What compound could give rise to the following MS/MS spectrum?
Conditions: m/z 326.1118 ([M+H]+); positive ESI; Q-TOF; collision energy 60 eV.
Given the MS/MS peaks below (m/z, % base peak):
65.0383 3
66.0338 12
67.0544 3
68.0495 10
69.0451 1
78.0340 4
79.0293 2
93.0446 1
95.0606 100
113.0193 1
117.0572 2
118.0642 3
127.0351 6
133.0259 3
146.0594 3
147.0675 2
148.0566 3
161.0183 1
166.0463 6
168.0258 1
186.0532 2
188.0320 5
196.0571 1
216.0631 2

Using [M+H]+, the arithmetic 326.1118 - 1.0073 gives 325.1045 Da for M.
Formula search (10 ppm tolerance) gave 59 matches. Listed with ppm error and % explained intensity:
C10H12FN9O3 -0.6 ppm, 100%
C15H14F3N3O2 +2.2 ppm, 100%
C13H11N9O2 +2.9 ppm, 99%
Fragment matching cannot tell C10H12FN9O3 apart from C15H14F3N3O2; the correct formula is C15H14F3N3O2 (+2.2 ppm, RDBE 9).
Annotated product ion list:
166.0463 C9H6F2N+, loss of C6H9FN2O2
127.0351 C7H5F2+, loss of C8H10FN3O2
95.0606 C5H7N2+, loss of C10H8F3NO2
68.0495 C4H6N+, loss of C11H9F3N2O2
66.0338 C4H4N+, loss of C11H11F3N2O2
Fragment-to-structure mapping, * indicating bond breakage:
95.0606 *Cn1ccc(C)n1
Spectrum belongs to 2-(3-methyl-1H-pyrazol-1-yl)-1-[8-(trifluoromethyl)-3,4-dihydro-2H-1,4-benzoxazin-4-yl]ethan-1-one (C15H14F3N3O2); structure given as C(F)(F)(F)c1cccc2c1OCCN2C(=O)Cn1ccc(C)n1.
